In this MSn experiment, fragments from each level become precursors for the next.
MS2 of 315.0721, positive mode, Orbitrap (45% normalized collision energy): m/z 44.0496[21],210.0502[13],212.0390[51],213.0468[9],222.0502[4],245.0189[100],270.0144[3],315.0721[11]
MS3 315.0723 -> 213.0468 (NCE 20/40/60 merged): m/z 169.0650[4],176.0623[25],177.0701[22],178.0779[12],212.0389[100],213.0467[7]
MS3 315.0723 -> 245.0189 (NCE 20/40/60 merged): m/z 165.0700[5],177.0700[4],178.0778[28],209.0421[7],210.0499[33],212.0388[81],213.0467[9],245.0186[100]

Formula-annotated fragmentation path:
C17H16ClN2S+ -(C3H6N2S)-> C14H10Cl+
C17H16ClN2S+ -(C3H6N2)-> C14H10ClS+
1. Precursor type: [M+H]+
2. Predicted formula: C17H15ClN2S
3. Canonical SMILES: Clc1ccc2c(c1)C(C1=NCCN1)c1ccccc1CS2
